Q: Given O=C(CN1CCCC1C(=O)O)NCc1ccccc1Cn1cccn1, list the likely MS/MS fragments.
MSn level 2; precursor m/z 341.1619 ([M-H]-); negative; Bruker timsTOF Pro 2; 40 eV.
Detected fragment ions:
67.0297 8 C3H3N2-
98.0249 2 C4H4NO2-
110.0610 8 C6H8NO-
112.0406 3 C5H6NO2-
114.0557 7 C5H8NO2-
116.0501 6 C8H6N-
125.0721 27 C6H9N2O-
126.0563 57 C6H8NO2-
127.0877 100 C6H11N2O-
153.0668 22 C7H9N2O2-
171.0780 3 C7H11N2O3-
269.1400 3 C15H17N4O-
297.1724 3 C17H21N4O-
323.1512 5 C18H19N4O2-
341.1611 6 C18H21N4O3-
CCS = 181.1
